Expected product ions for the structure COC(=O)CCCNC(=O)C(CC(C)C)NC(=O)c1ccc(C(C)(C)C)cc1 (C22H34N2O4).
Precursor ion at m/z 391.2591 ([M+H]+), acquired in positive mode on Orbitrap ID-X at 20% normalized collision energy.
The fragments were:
> 30 %: 118.0860 246.1851 274.1802 | 5–30 %: 101.0595 161.0962
